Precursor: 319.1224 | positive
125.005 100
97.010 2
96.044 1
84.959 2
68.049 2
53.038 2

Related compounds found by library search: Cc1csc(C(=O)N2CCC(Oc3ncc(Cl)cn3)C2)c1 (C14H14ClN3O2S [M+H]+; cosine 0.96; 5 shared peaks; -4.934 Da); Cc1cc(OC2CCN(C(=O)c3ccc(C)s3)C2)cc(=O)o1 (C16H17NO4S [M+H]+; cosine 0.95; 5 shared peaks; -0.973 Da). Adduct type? [M+H]+. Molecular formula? C15H18N4O2S. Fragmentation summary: 125.005 C6H5OS+. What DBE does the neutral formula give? 9. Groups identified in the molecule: amide; pyrrolidine; thiophene; pyrazole. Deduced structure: C(C)(=O)Nc1cnn(C2CCN(C(=O)c3cc(C)cs3)C2)c1. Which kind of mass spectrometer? Orbitrap ID-X. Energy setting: NCE 60.
